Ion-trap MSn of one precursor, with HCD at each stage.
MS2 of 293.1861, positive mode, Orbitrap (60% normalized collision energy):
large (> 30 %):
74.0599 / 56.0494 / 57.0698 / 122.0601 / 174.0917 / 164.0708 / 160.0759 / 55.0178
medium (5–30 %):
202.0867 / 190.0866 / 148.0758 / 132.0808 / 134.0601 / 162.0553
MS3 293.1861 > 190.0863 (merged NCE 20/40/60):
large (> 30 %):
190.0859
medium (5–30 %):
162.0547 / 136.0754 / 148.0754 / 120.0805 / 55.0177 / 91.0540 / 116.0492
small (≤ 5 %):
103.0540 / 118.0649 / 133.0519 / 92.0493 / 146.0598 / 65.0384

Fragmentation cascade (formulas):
C16H25N2O3+ -(C5H13NO)-> C11H12NO2+
1. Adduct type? [M+H]+
2. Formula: C16H24N2O3
3. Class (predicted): Hydroquinolines
4. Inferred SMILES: CC(C)(C)NCC(O)COc1cccc2c1CCC(=O)N2
5. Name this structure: Carteolol
